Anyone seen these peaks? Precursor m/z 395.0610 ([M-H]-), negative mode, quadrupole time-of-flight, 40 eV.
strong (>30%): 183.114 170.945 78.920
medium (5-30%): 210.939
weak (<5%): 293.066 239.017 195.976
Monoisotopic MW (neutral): 396.0685. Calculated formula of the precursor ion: C17H20BrN2O4-. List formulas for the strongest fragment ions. 293.066 C14H18BrN2-, 239.017 C10H12BrN2-, 210.939 C8H4BrO2-, 183.114 C9H15N2O2-, 170.945 C6H4BrO-, 78.920 Br-. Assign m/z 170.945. C6H4BrO-. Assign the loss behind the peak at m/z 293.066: C3H2O4. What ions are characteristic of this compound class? 78.920 = bromide. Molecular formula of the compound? C17H21BrN2O4. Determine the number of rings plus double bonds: 8. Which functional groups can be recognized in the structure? carboxylic acid, amide, tertiary amine, benzene ring, piperazine, aryl bromide. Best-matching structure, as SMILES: O=C(O)C(C1CC1)N1CCN(C(=O)COc2ccc(Br)cc2)CC1.
